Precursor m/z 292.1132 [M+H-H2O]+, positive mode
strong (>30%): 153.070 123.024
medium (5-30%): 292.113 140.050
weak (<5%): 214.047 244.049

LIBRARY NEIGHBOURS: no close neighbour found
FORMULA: C19H16FNO2
PRECURSOR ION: C19H15FNO+
FRAGMENTS: 153.070 C12H9+, 140.050 C7H7FNO+, 123.024 C7H4FO+
SMILES: O=C(NCC(O)c1cccc2ccccc12)c1cccc(F)c1
INSTRUMENT: Orbitrap ID-X
COLLISION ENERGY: 15% (normalized)
